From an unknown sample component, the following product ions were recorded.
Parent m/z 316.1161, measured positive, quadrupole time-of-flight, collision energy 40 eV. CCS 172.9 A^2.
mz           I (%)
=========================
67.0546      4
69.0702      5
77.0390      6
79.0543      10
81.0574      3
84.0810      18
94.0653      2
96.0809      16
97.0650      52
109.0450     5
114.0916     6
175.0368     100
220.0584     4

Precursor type [M+H-H2O]+; M(neutral) = 316.1161 + 17.0033 = 333.1194 Da.
63 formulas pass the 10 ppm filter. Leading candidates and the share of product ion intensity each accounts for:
C15H18F3NO4 +1.8 ppm, 100%
C13H23N3O3S2 +3.9 ppm, 100%
C18H17F2NO3 +5.2 ppm, 100%
Peak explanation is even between C15H18F3NO4 and C13H23N3O3S2. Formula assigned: C15H18F3NO4 (+1.8 ppm, RDBE 6).
Observed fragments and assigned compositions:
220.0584 C9H9F3NO2+, loss of C6H8O
175.0368 C8H6F3O+, loss of C7H11NO2
114.0916 C6H12NO+, loss of C9H5F3O2
97.0650 C6H9O+, loss of C9H8F3NO2
96.0809 C6H10N+, loss of C9H7F3O3
84.0810 C5H10N+, loss of C10H7F3O3
79.0543 C6H7+, loss of C9H10F3NO3
77.0390 C6H5+, loss of C9H12F3NO3; phenyl
69.0702 C5H9+, loss of C10H8F3NO3
Structural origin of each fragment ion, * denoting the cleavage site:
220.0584 *NC(=O)Cc1ccc(OC(F)(F)F)cc1
175.0368 *Cc1ccc(OC(F)(F)F)cc1
114.0916 *NCC1(*)CCOCC1
97.0650 *CC1(*)CCOCC1
Solution: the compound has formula C15H18F3NO4 and SMILES O=C(Cc1ccc(OC(F)(F)F)cc1)NCC1(O)CCOCC1.
